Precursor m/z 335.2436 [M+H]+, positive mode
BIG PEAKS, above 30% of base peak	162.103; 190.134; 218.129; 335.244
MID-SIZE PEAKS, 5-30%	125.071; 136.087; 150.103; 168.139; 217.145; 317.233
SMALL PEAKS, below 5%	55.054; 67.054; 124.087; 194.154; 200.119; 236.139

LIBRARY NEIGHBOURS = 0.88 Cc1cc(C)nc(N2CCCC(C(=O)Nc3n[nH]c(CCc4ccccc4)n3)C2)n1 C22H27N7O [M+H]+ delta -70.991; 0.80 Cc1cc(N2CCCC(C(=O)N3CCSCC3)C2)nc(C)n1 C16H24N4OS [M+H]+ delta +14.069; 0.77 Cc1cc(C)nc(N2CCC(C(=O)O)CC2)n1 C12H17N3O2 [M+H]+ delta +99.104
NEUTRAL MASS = 334.2369
CANDIDATE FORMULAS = C18H38OS2 (-0.3 ppm), C13H31ClN8 (+0.9 ppm), C18H30N4O2 (-1.7 ppm), C17H34O6 (+2.3 ppm), C11H30N10S (-3.7 ppm); 6 CHNOPSFCl formulas within 5 ppm
FORMULA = C18H30N4O2
SMILES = CCC(C)C(CO)NC(=O)C1CCCN(c2nc(C)cc(C)n2)C1
INSTRUMENT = Orbitrap ID-X
COLLISION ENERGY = merged NCE 20/45/60
